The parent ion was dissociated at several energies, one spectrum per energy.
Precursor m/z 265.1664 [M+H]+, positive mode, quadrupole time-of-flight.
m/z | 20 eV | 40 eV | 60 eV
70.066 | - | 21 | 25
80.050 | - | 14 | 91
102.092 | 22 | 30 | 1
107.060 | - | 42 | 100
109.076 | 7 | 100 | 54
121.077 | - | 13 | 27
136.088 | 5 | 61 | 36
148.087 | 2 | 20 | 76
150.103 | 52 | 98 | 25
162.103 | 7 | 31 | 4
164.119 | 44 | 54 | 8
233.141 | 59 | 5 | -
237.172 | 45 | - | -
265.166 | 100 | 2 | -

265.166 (C13H21N4O2+) dominates at low energy and 107.060 (C6H7N2+) at high energy.
FRAGMENTS	237.172 C12H21N4O+, 233.141 C12H17N4O+, 164.119 C9H14N3+, 162.103 C9H12N3+, 150.103 C8H12N3+, 148.087 C8H10N3+, 136.088 C7H10N3+, 121.077 C7H9N2+
FORMULA	C13H20N4O2
SMILES	COCCN1CCN(c2nc(C)cnc2C)CC1=O
